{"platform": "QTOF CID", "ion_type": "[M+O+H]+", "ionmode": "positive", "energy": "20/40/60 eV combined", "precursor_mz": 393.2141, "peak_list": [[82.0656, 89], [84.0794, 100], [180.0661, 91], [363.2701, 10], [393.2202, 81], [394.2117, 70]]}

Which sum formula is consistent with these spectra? C19H28N4O4. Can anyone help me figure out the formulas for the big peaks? 180.0661 C9H10NO3+, 84.0794 C5H10N+, 82.0656 C5H8N+. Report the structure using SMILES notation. C1CCCN1CC(=O)N1CCN(C(=O)CCn2c(C)cc(O)cc2=O)CC1.
